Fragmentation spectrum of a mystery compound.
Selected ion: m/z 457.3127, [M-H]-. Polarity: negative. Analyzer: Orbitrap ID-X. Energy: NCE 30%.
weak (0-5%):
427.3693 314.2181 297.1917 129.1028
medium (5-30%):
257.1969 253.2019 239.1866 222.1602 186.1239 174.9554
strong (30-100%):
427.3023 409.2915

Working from [M-H]-: M = 457.3127 + 1.0073 = 458.3200 Da.
25 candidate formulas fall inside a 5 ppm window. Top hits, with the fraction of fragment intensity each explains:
C19H44F2N6O2S -3.2 ppm, 80%
C21H42N6O5 -3.7 ppm, 94%
C29H46O2S -4.1 ppm, 66%
C23H45F3O5 -4.2 ppm, 66%
Highest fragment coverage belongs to C21H42N6O5, which deviates by -3.7 ppm and has RDBE 4.
Observed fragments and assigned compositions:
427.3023 C20H39N6O4-, loss of formaldehyde (CH2O)
409.2915 C20H37N6O3-, loss of CH4O2
257.1969 C12H25N4O2-, loss of C9H16N2O3
222.1602 C12H20N3O-, loss of C9H21N3O4
186.1239 C8H16N3O2-, loss of C13H25N3O3
Assigned: LSKL, Inhibitor of Thrombospondin (TSP-1) / C21H42N6O5 / CC(C)CC(N)C(=O)NC(CO)C(=O)NC(CCCCN)C(=O)NC(CC(C)C)C(N)=O
